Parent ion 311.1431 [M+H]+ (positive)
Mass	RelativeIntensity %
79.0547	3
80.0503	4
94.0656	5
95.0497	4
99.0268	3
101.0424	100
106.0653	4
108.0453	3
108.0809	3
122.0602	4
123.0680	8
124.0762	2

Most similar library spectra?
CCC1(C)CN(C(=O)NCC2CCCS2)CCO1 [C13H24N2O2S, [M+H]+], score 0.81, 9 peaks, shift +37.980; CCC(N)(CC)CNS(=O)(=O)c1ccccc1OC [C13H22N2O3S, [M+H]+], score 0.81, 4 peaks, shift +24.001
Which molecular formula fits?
C15H22N2O3S
For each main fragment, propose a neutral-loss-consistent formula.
123.0680 C7H9NO+, 101.0424 C5H9S+, 95.0497 C6H7O+, 94.0656 C6H8N+, 80.0503 C5H6N+
Substructure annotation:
urea, thioether, morpholine, furan
Best-matching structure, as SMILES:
Cc1ccc(C2CN(C(=O)NC3CCCSC3)CCO2)o1
Which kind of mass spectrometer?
Bruker timsTOF Pro 2
Energy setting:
60 eV
Collision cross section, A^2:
170.6
